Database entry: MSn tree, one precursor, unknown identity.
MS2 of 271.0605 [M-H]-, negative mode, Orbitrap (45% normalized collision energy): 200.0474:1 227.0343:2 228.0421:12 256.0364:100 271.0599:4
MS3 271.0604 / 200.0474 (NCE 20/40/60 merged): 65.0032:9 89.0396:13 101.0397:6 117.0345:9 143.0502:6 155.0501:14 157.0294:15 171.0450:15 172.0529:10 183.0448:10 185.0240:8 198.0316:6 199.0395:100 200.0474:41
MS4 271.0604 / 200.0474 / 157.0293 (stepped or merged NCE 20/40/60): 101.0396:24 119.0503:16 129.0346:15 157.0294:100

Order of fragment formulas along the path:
C15H11O5-, minus C3H3O2 gives C12H8O3-, minus C2H3O gives C10H5O2-
formula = C15H12O5
class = 1-benzopyrans
smiles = COc1cc(O)c2c(=O)c3c(C)cc(O)cc3oc2c1
name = Griseoxanthone C
main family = Trichocomaceae
